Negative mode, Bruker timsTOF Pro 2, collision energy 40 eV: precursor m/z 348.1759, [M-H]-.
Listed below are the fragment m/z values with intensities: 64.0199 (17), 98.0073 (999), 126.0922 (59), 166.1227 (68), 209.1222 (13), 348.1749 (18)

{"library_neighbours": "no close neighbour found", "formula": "C18H27N3O2S", "fragments": "166.1227 C10H16NO-, 126.0922 C7H12NO-, 98.0073 C4H4NS-", "rdbe": "7", "smiles": "Cc1cnc(C(C)(C)NC(=O)C2CN(C(=O)C3CCCCC3)C2)s1"}
